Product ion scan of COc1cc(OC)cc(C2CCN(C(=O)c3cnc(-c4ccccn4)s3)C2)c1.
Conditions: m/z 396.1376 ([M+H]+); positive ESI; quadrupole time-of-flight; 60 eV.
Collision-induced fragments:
161.017 100 C8H5N2S+
189.012 32 C9H5N2OS+
105.045 11
78.034 5 C5H4N+
121.065 5 C8H9O+
163.013 5
122.006 5
Collision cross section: 202.1
